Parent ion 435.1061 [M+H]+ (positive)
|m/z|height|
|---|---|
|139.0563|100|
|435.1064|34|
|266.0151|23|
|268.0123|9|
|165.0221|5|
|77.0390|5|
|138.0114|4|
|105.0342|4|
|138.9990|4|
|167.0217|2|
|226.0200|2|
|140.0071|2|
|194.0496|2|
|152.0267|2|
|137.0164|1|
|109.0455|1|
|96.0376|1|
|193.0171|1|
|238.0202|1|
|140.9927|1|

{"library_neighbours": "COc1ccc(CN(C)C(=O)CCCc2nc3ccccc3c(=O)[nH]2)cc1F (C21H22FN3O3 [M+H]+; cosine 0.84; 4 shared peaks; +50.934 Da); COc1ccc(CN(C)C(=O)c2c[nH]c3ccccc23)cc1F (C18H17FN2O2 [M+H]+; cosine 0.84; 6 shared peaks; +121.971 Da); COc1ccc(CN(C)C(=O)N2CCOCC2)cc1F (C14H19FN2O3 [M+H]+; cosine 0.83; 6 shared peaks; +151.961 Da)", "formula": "C20H20ClFN4O2S", "precursor_ion": "C20H21ClFN4O2S+", "rdbe": "12", "smiles": "COc1ccc(CN(C)C(=O)CSc2nnc(-c3ccccc3Cl)n2C)cc1F", "instrument": "Bruker timsTOF Pro 2", "collision_energy": "stepped 20/40/60 eV", "ccs": "203.1"}
